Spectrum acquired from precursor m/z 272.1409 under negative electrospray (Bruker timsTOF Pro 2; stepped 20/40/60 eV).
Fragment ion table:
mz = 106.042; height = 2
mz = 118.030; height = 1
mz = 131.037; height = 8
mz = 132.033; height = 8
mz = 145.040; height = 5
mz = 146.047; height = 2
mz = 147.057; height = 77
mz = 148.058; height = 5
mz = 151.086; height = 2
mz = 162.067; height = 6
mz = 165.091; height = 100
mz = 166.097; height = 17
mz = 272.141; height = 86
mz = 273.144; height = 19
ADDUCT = [M-H]-
FORMULA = C15H19N3O2
SMILES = Oc1cccc(CNc2nnc(C3CCCCC3)o2)c1
